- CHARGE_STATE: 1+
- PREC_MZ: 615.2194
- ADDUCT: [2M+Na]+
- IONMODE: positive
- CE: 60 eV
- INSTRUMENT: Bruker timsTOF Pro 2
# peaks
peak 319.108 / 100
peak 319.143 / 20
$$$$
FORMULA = C17H16N2O3
